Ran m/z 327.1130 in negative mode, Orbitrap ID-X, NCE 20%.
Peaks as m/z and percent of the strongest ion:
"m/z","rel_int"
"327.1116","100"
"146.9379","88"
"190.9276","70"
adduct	[M-H]-
neutral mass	328.1203
formula	C16H17ClN6
